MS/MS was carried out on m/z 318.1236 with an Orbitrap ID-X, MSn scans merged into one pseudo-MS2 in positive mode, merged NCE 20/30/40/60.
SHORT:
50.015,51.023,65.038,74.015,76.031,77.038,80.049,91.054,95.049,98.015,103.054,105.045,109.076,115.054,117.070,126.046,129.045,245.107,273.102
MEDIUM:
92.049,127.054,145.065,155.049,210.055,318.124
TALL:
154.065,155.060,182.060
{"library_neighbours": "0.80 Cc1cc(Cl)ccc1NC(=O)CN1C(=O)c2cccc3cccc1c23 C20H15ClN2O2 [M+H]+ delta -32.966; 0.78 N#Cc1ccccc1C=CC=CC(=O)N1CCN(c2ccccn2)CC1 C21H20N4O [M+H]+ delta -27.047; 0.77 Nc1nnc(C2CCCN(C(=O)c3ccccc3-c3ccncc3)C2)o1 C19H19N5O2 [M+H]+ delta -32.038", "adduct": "[M+H]+", "formula": "C19H15N3O2", "groups": "amide, lactam, benzene ring, pyridine", "smiles": "O=C(CN1C(=O)c2cccc3cccc1c23)NCc1cccnc1"}
